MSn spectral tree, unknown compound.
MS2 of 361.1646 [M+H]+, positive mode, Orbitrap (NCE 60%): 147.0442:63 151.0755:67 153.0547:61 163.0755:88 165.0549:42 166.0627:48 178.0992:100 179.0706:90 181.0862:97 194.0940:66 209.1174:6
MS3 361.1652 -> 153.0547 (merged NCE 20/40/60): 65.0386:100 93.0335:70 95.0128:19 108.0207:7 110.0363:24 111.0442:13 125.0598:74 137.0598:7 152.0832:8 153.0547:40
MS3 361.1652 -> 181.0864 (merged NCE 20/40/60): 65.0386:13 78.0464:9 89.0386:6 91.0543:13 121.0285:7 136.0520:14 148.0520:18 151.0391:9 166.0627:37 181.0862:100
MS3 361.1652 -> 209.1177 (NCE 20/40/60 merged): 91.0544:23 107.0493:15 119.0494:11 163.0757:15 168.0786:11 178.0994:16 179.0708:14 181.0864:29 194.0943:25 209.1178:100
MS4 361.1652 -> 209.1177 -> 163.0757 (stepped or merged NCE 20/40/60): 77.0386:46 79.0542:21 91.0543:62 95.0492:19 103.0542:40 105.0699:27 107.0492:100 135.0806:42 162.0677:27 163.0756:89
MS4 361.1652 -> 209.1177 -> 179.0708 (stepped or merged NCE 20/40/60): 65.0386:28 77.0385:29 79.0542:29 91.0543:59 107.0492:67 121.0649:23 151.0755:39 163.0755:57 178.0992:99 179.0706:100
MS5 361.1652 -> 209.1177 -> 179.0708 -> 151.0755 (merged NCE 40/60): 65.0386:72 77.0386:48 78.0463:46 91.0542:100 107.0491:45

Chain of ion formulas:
C20H25O6+ -(C12H16O3)-> C8H9O3+
C20H25O6+ -(C10H12O3)-> C10H13O3+
C20H25O6+ -(C8H8O3)-> C12H17O3+ -(C2H6O)-> C10H11O2+
C20H25O6+ -(C8H8O3)-> C12H17O3+ -(C2H6)-> C10H11O3+ -(CO)-> C9H11O2+
1. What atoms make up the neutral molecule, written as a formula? C20H24O6
2. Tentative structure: C(=O)c1ccc(OC(C)Cc2cc(OC)c(OC)c(OC)c2)c(OC)c1
